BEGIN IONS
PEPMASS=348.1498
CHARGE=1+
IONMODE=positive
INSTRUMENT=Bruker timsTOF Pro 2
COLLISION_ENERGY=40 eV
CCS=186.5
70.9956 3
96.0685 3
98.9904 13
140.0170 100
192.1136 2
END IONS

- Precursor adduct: [M+H]+
- Identify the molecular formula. C16H21N5O2S
- Annotated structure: Cc1nsc(C)c1C(=O)NC1CCC(=O)N(C)C1c1ccnn1C
